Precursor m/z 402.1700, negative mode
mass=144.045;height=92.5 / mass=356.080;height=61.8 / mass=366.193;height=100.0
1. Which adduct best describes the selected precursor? [M+Cl]-
2. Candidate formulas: C16H30FNO7 (-0.1 ppm), C20H25N5O2 (-0.6 ppm), C15H28F3N5S (-3.1 ppm), C17H26FN5O3 (-3.7 ppm); 17 CHNOPSFCl formulas within 5 ppm
3. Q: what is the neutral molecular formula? C20H25N5O2
4. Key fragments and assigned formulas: 366.193 C20H24N5O2-, 144.045 C9H6NO-
5. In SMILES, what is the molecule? CCn1cnnc1C1CCN(C(=O)Cc2c[nH]c3ccc(OC)cc23)CC1
6. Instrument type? Orbitrap ID-X
7. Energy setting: stepped or merged NCE 15/20/60
